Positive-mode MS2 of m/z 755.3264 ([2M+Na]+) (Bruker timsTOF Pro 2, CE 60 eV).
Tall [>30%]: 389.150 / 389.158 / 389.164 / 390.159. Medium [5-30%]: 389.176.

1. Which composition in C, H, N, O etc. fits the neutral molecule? C18H21F3N4O
